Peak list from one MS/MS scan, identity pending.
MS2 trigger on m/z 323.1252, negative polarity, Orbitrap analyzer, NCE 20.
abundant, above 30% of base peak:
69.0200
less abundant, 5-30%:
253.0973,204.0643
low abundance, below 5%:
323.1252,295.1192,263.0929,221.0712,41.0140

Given [M-H]-, one obtains M = 323.1252 + 1.0073 = 324.1325 Da.
Against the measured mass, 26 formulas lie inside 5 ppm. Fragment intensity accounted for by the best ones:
C11H17ClN10 -0.4 ppm, 99%
C11H16F4N6O +0.9 ppm, 99%
C16H16N6O2 -3.1 ppm, 100%
C8H18ClFN10O -4.0 ppm, 100%
Tied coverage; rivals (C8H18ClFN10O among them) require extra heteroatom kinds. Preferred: C16H16N6O2, -3.1 ppm, RDBE 12.
Fragment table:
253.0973 C15H13N2O2-, loss of CH2N4
69.0200 CHN4-, loss of C15H14N2O2
The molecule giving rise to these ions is COc1ncccc1NC(=O)C(Cc1ccccc1)n1cnnn1 (C16H16N6O2).
Closely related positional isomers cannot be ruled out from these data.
